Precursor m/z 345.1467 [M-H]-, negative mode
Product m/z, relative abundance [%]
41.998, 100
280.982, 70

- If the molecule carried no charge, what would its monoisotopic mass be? 346.1542
- Based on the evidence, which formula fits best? C19H18N6O
- State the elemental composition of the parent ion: C19H17N6O-
- Deduced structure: c1cnc2[nH]cc(Cc3nc(-c4ccnc(N5CCCC5)c4)no3)c2c1
- Instrument: Orbitrap ID-X
- CE: NCE 20%
